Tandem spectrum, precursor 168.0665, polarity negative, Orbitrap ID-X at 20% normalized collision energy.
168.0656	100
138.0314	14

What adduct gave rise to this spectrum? [M-H]-. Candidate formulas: C6H13F2NS (+0.6 ppm), C8H11NO3 (-0.7 ppm). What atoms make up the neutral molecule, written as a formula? C8H11NO3. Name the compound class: Benzenoids > Phenols. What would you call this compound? 5-Hydroxydopamine. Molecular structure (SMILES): NCCc1cc(O)c(O)c(O)c1. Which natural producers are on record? Vachellia rigidula.
